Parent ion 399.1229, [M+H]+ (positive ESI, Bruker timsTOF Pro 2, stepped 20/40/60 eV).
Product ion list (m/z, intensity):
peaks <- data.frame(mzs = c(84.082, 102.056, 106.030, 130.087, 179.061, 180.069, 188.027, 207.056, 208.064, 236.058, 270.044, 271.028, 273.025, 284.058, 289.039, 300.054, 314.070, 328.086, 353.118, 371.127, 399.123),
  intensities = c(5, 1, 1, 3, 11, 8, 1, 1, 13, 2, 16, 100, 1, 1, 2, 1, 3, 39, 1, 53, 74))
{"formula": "C20H19ClN4O3", "name": "4-[1-(4-chlorophenyl)-5-(furan-2-yl)-1H-pyrazole-3-carbonyl]-3-methyl-1,4-diazepan-2-one", "smiles": "CC1C(=O)NCCCN1C(=O)c1cc(-c2ccco2)n(-c2ccc(Cl)cc2)n1"}
